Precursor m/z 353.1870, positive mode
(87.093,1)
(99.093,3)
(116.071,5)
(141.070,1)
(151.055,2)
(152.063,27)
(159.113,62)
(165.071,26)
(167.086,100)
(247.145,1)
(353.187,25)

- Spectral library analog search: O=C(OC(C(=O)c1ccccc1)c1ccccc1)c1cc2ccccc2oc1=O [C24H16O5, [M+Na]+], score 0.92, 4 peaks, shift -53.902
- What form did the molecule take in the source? [M+H]+
- Write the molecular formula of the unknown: C21H24N2O3
- SMILES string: COCC(=O)N1CCN(C(=O)C(c2ccccc2)c2ccccc2)CC1
- Known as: 1-[4-(2,2-diphenylacetyl)piperazin-1-yl]-2-methoxyethan-1-one
- Instrument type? Bruker timsTOF Pro 2
- Energy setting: 20/40/60 eV combined
- CCS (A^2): 186.0
